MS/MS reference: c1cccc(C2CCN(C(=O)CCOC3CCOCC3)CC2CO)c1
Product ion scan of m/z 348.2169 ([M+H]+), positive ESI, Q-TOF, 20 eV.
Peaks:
174.129	25
192.139	33
204.139	30
246.150	212
264.160	561
276.160	525
348.218	999
Collision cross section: 189.5
